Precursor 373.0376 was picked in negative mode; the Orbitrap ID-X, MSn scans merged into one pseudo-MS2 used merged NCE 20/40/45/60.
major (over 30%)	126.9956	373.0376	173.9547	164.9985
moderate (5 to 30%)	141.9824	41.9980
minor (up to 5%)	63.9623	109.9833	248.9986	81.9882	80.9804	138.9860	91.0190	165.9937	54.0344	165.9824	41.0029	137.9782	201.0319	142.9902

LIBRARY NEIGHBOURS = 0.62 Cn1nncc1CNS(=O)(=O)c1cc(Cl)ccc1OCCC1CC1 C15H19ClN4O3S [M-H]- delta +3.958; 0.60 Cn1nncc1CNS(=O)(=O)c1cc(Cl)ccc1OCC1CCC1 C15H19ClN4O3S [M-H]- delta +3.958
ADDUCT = [M-H]-
NEUTRAL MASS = 374.0452
CANDIDATE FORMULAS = C13H15ClN4O5S (-0.8 ppm), C11H11FN6O6S (+1.1 ppm), C12H4F2N10O3 (+3.4 ppm), C10H15FN2O10S (+4.6 ppm); 91 CHNOPSFCl formulas within 5 ppm
FORMULA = C13H15ClN4O5S
FRAGMENTS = 248.9986 C9H10ClO4S-; 173.9547 C6H3ClO2S-; 126.9956 C6H4ClO-; 63.9623 O2S-; 41.9980 CNO-
SMILES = c1(S(=O)(=O)NC(=O)c2cnnn2C)cc(Cl)ccc1OCCOC
